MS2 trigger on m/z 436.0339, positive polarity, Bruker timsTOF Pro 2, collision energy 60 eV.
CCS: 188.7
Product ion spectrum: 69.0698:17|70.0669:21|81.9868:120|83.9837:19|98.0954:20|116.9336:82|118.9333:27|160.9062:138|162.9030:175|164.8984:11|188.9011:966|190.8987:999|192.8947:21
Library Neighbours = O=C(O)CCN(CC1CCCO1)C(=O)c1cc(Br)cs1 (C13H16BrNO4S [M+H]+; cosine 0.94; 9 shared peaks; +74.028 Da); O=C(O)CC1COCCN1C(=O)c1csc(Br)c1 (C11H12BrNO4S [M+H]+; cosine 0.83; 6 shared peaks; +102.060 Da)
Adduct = [M+H]+
Formula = C15H22BrN3O3S2
Fragments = 188.9011 C5H2BrOS+; 160.9062 C4H2BrS+; 81.9868 C4H2S+
Smiles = S(=O)(=O)(N1CCCCCC1)N1CCN(C(=O)c2ccc(Br)s2)CC1
Name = 1-{[4-(5-bromothiophene-2-carbonyl)piperazin-1-yl]sulfonyl}azepane
